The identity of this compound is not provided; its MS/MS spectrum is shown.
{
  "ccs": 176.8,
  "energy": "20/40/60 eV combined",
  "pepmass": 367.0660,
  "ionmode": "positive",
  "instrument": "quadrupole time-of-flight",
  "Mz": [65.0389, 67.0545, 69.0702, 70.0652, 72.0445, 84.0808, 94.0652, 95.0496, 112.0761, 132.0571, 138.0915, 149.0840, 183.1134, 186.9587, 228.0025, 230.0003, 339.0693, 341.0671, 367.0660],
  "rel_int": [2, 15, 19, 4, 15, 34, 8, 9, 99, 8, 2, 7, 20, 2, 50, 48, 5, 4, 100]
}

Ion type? [M+H]+. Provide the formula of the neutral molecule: C16H19BrN2O3. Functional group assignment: amide, lactam, benzene ring, aryl bromide. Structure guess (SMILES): c1cc(Br)cc2c1OCCN(C(=O)C1CCCCC(=O)N1)C2.
